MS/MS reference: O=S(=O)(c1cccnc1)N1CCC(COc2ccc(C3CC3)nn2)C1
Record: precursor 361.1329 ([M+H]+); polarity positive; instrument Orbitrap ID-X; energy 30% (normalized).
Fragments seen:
78.0337 [14]  82.0649 [10]  83.0728 [7]  137.0707 [9]  141.9956 [12]  171.0221 [59]  225.0691 [100]  361.1317 [6]
